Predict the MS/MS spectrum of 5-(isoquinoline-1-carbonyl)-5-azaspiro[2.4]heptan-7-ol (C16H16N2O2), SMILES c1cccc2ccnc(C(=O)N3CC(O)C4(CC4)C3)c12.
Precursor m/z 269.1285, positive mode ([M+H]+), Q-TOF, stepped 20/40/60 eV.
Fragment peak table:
mz,intensity,formula
77.039,3,C6H5+
101.039,9,
128.051,100,C9H6N+
146.061,3,
156.046,8,C10H6NO+
185.072,5,C11H9N2O+
251.119,33,C16H15N2O+
269.129,11,C16H17N2O2+
